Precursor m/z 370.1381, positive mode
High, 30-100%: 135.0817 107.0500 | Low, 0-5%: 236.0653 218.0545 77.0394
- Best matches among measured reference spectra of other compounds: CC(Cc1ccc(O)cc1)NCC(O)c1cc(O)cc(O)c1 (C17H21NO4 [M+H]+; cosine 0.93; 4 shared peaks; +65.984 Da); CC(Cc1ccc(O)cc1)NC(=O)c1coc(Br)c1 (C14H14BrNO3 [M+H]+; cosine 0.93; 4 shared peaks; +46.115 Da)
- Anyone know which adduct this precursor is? [M+H]+
- Molecular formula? C17H18F3N3O3
- Canonical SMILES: CC(Cc1ccc(O)cc1)N(C)C(=O)c1ccc(OCC(F)(F)F)nn1
- MS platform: Bruker timsTOF Pro 2
- Energy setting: stepped 20/40/60 eV
- CCS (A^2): 177.1
